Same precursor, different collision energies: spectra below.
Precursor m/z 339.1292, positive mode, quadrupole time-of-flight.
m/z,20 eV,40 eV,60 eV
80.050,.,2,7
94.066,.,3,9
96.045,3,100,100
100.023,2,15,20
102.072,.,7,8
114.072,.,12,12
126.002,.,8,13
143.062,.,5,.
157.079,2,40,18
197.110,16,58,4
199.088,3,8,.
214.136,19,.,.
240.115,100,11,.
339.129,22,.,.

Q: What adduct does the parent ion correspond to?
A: [M+H]+
Q: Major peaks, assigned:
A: 240.115 C11H15FN3O2+; 214.136 C10H17FN3O+; 114.072 C6H9FN+
Q: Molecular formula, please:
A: C15H19FN4O2S
Q: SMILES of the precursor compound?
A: Cc1cc(CN2CC(F)CC2CNC(=O)Nc2ccsc2)on1
